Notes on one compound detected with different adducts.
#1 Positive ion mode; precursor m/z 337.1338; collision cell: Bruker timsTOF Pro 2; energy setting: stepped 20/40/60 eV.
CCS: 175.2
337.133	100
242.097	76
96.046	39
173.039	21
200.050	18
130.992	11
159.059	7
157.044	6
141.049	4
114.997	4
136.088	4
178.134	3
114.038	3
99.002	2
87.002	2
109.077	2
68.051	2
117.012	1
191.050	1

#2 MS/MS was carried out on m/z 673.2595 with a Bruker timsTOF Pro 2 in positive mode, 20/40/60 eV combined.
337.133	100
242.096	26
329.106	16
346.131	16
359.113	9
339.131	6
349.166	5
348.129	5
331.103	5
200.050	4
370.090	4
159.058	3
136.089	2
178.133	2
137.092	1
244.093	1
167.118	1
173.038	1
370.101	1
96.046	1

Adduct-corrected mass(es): 336.1265 from 337.1338 as [M+H]+, 336.1261 from 673.2595 as [2M+H]+.
FORMULA	C15H20N4O3S
FRAGMENTS	from the [2M+H]+ precursor, 337.133 C15H21N4O3S+, 242.096 C10H16N3O2S+
SMILES	CC(C)n1cnc(S(=O)(=O)N2CCC(Oc3cccnc3)C2)c1
